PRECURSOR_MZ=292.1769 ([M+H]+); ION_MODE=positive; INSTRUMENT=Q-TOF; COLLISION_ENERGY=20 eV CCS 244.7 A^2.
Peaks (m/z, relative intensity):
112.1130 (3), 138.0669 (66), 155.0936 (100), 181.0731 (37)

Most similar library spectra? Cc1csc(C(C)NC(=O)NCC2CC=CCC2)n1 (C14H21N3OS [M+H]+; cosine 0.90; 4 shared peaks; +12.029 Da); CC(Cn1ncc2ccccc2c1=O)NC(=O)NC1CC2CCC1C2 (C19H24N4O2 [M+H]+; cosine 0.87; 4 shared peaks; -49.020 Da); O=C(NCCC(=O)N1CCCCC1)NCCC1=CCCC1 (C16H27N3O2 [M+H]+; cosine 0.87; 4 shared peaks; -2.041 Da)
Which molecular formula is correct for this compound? C14H21N5O2
Detected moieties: urea
Give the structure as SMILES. CC1CC=CCC1NC(=O)NCc1n[nH]c(=O)n1C1CC1
